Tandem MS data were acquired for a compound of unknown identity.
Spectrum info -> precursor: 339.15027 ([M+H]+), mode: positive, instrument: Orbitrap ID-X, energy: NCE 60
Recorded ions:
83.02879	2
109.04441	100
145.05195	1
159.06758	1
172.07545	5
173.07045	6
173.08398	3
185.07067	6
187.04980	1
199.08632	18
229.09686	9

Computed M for [M+H]+: 339.15027 - 1.0073 = 338.1430
Within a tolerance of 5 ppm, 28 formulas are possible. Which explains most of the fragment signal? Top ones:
C20H19FN2O2 -0.2 ppm, 100%
C10H17F3N8O2 +1.0 ppm, 100%
C17H20F2N2O3 -3.6 ppm, 100%
Coverage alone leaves C20H19FN2O2 and C10H17F3N8O2 tied. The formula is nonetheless C20H19FN2O2 (-0.2 ppm, RDBE 12).
Consistent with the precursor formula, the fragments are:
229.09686 C13H13N2O2+, loss of C7H7F
199.08632 C12H11N2O+, loss of C8H9FO
185.07067 C11H9N2O+, loss of C9H11FO
173.07045 C10H9N2O+, loss of C10H11FO
109.04441 C7H6F+, loss of C13H14N2O2; fluorobenzyl
Output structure Fc1ccc(COc2cccc3ccc(N4CCOCC4)nc23)cc1, formula C20H19FN2O2.
